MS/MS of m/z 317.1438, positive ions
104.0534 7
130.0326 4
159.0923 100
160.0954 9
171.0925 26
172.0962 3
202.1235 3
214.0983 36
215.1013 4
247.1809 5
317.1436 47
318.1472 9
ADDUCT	[M+H]+
FORMULA	C16H20N4OS
FRAGMENTS	214.0983 C12H12N3O+; 171.0925 C11H11N2+; 159.0923 C10H11N2+; 130.0326 C5H8NOS+; 104.0534 C4H10NS+
GROUPS	urea, thioether, benzene ring, pyrazole
SMILES	Cn1cc(CNC(=O)N2CCSCC2)c(-c2ccccc2)n1
INSTRUMENT	Bruker timsTOF Pro 2
COLLISION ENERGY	20 eV
CCS	179.8
